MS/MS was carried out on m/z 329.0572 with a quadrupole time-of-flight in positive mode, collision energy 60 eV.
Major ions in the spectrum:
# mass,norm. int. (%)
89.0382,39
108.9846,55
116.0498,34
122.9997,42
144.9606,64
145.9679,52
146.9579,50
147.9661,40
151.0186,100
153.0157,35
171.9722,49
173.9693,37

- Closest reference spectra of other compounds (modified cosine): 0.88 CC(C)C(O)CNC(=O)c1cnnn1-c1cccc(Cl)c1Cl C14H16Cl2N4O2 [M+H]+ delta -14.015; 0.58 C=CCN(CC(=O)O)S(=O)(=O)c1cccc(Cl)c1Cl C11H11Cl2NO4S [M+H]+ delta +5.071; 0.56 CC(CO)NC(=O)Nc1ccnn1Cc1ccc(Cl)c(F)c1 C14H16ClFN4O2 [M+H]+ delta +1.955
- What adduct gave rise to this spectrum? [M+H]+
- So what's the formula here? C13H14Cl2N4O2
- Fragment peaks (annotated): 145.9679 C6H4Cl2+; 144.9606 C6H3Cl2+; 108.9846 C6H2Cl+
- Single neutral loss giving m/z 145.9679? C7H11N4O2
- IHD? 8
- In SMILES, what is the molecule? CC(CO)N(C)C(=O)c1cnnn1-c1cccc(Cl)c1Cl
